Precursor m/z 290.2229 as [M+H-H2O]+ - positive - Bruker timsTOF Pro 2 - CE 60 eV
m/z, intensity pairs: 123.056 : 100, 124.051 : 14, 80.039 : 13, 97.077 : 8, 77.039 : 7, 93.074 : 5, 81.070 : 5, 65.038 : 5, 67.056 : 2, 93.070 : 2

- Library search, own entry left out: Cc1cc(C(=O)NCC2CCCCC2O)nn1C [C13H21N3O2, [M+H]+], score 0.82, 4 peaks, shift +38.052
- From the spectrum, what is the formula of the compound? C17H29N3O2
- What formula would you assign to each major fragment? 124.051 C5H6N3O+, 123.056 C6H7N2O+, 97.077 C5H9N2+, 81.070 C6H9+, 80.039 C4H4N2+, 77.039 C6H5+, 65.038 C5H5+
- Ring/double-bond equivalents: 5
- Annotation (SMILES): Cc1cc(C(=O)NCC2(O)CCC(C(C)(C)C)CC2)n(C)n1
